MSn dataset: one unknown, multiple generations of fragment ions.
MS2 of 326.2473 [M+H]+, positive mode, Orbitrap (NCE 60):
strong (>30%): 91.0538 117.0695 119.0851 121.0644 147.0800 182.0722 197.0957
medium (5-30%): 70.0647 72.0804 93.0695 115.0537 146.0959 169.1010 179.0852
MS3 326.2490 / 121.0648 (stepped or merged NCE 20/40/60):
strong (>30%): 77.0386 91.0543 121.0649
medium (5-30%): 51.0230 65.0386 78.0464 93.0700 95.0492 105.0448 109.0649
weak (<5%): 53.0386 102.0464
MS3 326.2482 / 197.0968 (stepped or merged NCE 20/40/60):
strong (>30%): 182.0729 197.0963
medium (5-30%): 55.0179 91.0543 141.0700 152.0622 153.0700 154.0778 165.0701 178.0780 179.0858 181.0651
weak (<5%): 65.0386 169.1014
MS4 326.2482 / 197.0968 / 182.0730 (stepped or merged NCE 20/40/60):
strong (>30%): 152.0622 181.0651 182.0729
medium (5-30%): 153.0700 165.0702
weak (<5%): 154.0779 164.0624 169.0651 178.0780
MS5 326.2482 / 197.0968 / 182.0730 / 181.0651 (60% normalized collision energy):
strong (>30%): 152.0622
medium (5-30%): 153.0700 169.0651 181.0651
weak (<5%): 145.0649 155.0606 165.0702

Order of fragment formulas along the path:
C22H32NO+, minus C14H23N gives C8H9O+
C22H32NO+, minus C8H19N gives C14H13O+, minus CH3 gives C13H10O+, minus H gives C13H9O+
1. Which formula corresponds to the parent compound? C22H31NO
2. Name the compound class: Benzene and substituted derivatives / Diphenylmethanes
3. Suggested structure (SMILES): Cc1ccc(O)c(C(CCN(C(C)C)C(C)C)c2ccccc2)c1
4. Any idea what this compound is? tolterodine
